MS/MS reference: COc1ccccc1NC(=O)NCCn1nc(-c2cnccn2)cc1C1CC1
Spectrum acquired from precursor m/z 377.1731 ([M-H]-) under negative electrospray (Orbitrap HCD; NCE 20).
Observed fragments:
41.9980 6 CNO-
107.0370 19
122.0604 73
185.0823 100
191.0815 5
377.1725 6 C20H21N6O2-
